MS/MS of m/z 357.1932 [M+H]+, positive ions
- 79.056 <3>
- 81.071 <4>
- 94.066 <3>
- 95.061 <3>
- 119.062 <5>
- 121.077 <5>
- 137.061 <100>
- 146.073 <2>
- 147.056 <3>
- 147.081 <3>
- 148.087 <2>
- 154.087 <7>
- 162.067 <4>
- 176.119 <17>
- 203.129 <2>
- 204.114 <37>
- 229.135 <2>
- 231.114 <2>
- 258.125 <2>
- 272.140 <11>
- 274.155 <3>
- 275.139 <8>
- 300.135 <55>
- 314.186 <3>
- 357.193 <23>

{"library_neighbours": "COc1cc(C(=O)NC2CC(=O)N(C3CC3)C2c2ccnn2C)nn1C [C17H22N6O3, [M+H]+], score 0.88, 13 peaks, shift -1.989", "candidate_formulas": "C19H24N4O3 (+3.0 ppm), C10H29N8O2PS (-3.5 ppm), C14H24F4N4O2 (+6.7 ppm), C16H34ClO4P (-6.7 ppm); 50 CHNOPSFCl formulas within 10 ppm", "formula": "C19H24N4O3", "smiles": "CCc1oc(C(=O)NC2CC(=O)N(C3CC3)C2c2ccnn2C)cc1C", "instrument": "Bruker timsTOF Pro 2", "collision_energy": "stepped 20/40/60 eV", "ccs": "194.5"}
